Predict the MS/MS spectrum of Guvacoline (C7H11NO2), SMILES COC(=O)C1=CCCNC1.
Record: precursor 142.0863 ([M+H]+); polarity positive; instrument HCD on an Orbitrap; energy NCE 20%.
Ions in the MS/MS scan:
m/z,RA [%],ion
81.0331,4,C5H5O+
101.0028,10,
110.0596,6,C6H8NO+
113.0593,7,C6H9O2+
142.0859,100,C7H12NO2+
